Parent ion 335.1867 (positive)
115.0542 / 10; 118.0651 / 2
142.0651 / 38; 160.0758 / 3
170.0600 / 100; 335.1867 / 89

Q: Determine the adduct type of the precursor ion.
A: [M+H]+
Q: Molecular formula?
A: C20H22N4O
Q: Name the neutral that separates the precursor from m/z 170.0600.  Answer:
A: C9H15N3
Q: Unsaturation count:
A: 12
Q: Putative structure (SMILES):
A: Cn1cncc1C1CCN(C(=O)c2ccc(-n3cccc3)cc2)CC1
Q: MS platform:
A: Orbitrap ID-X
Q: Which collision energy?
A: merged NCE 20/45/60
